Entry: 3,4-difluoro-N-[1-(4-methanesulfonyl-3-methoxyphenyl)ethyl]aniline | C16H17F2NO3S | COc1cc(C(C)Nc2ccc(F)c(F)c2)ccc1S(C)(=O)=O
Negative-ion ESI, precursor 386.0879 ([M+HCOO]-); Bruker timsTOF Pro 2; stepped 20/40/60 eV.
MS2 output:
78.985   3, 91.019   2
113.021   5, 128.033   2
154.047   14, 170.004   14
185.027   17, 197.027   3
231.050   3, 247.046   3
310.036   29, 325.059   7
326.065   7, 340.082   100
CCS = 186.1
